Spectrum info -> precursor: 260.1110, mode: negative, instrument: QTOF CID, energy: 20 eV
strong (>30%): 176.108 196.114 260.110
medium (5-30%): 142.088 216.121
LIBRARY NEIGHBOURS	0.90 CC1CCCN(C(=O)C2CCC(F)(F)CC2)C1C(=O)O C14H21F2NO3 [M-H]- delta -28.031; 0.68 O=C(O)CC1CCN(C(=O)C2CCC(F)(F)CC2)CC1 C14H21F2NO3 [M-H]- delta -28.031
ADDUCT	[M-H]-
FORMULA	C12H17F2NO3
PRECURSOR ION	C12H16F2NO3-
FRAGMENTS	216.121 C11H16F2NO-, 196.114 C11H15FNO-, 176.108 C11H14NO-, 142.088 C7H12NO2-
RDBE	4
GROUPS	carboxylic acid; amide; piperidine
SMILES	CC1CCCN(C(=O)C2CC(F)(F)C2)C1C(=O)O
